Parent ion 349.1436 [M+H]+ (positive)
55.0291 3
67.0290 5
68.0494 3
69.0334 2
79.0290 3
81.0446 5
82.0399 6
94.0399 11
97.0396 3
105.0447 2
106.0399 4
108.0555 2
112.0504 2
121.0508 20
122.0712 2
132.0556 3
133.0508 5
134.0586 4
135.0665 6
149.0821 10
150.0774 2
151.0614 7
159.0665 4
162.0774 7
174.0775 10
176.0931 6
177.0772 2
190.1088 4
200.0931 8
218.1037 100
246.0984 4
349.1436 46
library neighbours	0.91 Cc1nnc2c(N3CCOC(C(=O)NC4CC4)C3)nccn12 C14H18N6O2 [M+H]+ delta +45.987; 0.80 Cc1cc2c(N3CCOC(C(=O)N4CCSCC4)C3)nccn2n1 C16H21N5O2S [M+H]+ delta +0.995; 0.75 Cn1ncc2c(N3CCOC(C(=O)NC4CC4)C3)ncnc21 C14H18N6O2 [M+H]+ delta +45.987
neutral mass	348.1368
candidate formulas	C14H22ClFN4O3 (-0.4 ppm), C15H20N6O2S (-1.5 ppm), C13H14F2N10 (-2.2 ppm), C10H23F3N6S2 (-4.2 ppm), C12H21FN6O3S (-4.8 ppm); 41 CHNOPSFCl formulas within 5 ppm
formula	C15H20N6O2S
fragments	218.1037 C10H12N5O+, 200.0931 C10H10N5+, 176.0931 C8H10N5+, 174.0775 C8H8N5+, 162.0774 C7H8N5+, 135.0665 C6H7N4+, 133.0508 C6H5N4+, 121.0508 C5H5N4+
groups	amide; thioether; morpholine
smiles	Cc1nnc2c(N3CCOC(C(=O)N4CCSCC4)C3)nccn12
instrument	Orbitrap ID-X, MSn scans merged into one pseudo-MS2
collision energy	stepped or merged NCE 20/40/45/60
